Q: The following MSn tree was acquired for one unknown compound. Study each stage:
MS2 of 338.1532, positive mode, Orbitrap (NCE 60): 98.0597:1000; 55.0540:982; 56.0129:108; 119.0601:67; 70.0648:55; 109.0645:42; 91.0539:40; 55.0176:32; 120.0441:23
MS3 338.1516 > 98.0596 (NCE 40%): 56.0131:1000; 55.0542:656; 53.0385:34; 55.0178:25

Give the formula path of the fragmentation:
C16H24N3O3S+ -(C11H16N2O2S)-> C5H8NO+
ADDUCT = [M+H]+
FORMULA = C16H23N3O3S
SMILES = Cc1ccc(S(=O)(=O)N2CCN(C(=O)N3CCCC3)CC2)cc1
